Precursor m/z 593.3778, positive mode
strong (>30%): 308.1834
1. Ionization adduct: [2M+Na]+
2. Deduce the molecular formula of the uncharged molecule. C15H27NO4
3. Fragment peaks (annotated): 308.1834 C15H27NNaO4+
4. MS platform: Bruker timsTOF Pro 2
5. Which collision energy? 40 eV
6. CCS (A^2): 244.7
